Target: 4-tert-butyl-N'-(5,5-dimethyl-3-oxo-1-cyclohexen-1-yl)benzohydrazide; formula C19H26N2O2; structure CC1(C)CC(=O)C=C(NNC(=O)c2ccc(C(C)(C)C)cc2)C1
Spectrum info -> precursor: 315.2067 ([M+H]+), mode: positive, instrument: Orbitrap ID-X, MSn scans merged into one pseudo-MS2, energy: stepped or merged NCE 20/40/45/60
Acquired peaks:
| m/z | rel. int. | ion |
|---|---|---|
| 51.0229 | 89 | C4H3+ |
| 65.0385 | 71 | C5H5+ |
| 68.0130 | 109 | C3H2NO+ |
| 77.0385 | 86 | C6H5+ |
| 79.0541 | 71 | C6H7+ |
| 90.0463 | 87 | C7H6+ |
| 91.0541 | 210 | C7H7+ |
| 95.0491 | 60 | C6H7O+ |
| 103.0541 | 70 | C8H7+ |
| 105.0698 | 295 | C8H9+ |
| 111.0803 | 81 | C7H11O+ |
| 115.0542 | 138 | C9H7+ |
| 117.0698 | 286 | C9H9+ |
| 118.0776 | 196 | C9H10+ |
| 138.0912 | 235 | C8H12NO+ |
| 139.0501 | 57 | C6H7N2O2+ |
| 144.0442 | 59 | C9H6NO+ |
| 146.0726 | 117 | C10H10O+ |
| 161.0960 | 999 | C11H13O+ |
| 315.2067 | 755 | C19H27N2O2+ |
